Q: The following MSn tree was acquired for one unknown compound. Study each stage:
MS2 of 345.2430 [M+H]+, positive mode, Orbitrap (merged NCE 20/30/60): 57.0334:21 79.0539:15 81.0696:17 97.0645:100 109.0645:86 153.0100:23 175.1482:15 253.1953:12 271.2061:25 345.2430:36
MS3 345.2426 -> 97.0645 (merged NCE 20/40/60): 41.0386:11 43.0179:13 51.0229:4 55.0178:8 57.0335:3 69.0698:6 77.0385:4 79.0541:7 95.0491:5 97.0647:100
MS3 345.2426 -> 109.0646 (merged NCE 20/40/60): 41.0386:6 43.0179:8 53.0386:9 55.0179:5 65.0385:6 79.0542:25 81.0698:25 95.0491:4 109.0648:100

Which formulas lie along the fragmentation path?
C22H33O3+ -(C16H24O2)-> C6H9O+
C22H33O3+ -(C15H24O2)-> C7H9O+
FORMULA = C22H32O3
CLASS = Lipids and lipid-like molecules > Steroids and steroid derivatives > Steroid esters
SMILES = CCC(=O)OC1CCC2C3CCC4=CC(=O)CCC4(C)C3CCC12C
NAME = testosterone propionate
